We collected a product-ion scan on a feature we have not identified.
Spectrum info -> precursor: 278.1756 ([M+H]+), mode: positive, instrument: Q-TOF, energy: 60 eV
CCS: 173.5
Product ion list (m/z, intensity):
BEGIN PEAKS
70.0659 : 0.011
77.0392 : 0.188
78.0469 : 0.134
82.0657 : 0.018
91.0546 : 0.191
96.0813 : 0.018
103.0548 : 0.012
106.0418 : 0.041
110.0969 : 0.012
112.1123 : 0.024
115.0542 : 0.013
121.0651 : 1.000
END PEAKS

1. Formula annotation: C16H23NO3
2. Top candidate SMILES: COc1ccc(CCC2CCN(CC(=O)O)CC2)cc1
